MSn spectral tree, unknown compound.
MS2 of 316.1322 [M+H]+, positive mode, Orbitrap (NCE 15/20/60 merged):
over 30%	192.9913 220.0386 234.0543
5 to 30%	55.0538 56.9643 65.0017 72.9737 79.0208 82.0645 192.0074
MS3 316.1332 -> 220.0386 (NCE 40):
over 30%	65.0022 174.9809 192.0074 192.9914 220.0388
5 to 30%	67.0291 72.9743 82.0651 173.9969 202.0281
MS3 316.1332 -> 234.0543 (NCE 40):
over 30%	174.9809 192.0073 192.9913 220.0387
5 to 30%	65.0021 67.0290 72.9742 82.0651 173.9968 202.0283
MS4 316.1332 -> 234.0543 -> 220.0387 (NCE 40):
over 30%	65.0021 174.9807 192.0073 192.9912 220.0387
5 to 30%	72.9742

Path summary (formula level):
C13H22N3O4S+ -(C7H12)-> C6H10N3O4S+
C13H22N3O4S+ -(C6H10)-> C7H12N3O4S+ -(CH2)-> C6H10N3O4S+
What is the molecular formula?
C13H21N3O4S
Please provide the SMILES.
CCN(C1CCCCC1)S(=O)(=O)c1cc(C(=O)OC)n[nH]1
